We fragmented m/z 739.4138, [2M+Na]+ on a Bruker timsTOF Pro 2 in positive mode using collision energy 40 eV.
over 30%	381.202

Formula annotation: C18H26N6O2.
